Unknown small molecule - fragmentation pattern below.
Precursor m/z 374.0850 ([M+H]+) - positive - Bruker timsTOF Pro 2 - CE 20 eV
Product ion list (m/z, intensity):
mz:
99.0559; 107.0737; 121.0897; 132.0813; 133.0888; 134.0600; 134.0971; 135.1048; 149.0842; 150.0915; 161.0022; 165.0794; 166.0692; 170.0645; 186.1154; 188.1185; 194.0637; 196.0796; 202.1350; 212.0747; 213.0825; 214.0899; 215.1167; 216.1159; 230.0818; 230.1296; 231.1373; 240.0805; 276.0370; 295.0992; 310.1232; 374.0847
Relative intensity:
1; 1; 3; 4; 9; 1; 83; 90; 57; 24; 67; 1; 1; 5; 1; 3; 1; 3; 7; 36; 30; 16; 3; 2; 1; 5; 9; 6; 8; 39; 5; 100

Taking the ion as [M+H]+, the neutral mass is 374.0850 - 1.0073 = 373.0777 Da.
Mass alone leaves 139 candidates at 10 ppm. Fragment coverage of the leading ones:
C14H17ClFN5O2S +0.5 ppm, 100%
C15H21ClN3O2PS -0.9 ppm, 100%
C14H19N3O5S2 +3.0 ppm, 100%
Tie-break: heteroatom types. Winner C14H19N3O5S2 (+3.0 ppm, RDBE 7); runner-up C14H17ClFN5O2S needs more element kinds.
Explaining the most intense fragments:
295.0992 C13H17N3O3S+, loss of CH3O2S
276.0370 C10H14NO4S2+, loss of C4H6N2O
214.0899 C10H16NO2S+, loss of C4H4N2O3S
213.0825 C10H15NO2S+, loss of C4H5N2O3S
212.0747 C10H14NO2S+, loss of C4H6N2O3S
161.0022 C4H5N2O3S+, loss of C10H15NO2S
135.1048 C9H13N+, loss of C5H7N2O5S2
134.0971 C9H12N+, loss of C5H8N2O5S2
133.0888 C9H11N+, loss of C5H9N2O5S2
Result: 3-methanesulfonamido-2,4,6-trimethyl-N-(4-methyl-1,2-oxazol-3-yl)benzene-1-sulfonamide | C14H19N3O5S2 | Cc1conc1NS(=O)(=O)c1c(C)cc(C)c(NS(C)(=O)=O)c1C
